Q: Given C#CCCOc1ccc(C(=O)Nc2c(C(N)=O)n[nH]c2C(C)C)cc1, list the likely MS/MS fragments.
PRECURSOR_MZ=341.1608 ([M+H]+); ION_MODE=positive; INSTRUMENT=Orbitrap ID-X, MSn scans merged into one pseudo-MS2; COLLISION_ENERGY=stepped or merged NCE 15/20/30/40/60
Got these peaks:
53.0385 / 21, 65.0385 / 35, 111.0440 / 14, 121.0283 / 78, 121.0393 / 12, 173.0598 / 100, 196.0716 / 57, 324.1342 / 36
